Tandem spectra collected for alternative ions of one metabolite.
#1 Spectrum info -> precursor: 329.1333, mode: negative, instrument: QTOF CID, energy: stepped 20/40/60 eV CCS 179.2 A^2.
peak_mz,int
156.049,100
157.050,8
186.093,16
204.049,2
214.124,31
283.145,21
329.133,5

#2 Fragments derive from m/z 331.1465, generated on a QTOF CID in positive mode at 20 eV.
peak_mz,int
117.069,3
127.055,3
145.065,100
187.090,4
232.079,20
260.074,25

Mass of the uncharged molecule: 330.1406 from 329.1333 as [M-H]-; 330.1392 from 331.1465 as [M+H]+.
Neutral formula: C18H22N2O2S
Major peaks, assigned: from the [M+H]+ precursor, 260.074 C14H14NO2S+, 232.079 C13H14NOS+, 187.090 C8H15N2OS+, 145.065 C10H9O+, 117.069 C9H9+
Predicted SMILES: c1cccc(C2CC2C(=O)N2CSCC2C(=O)NCC2CC2)c1
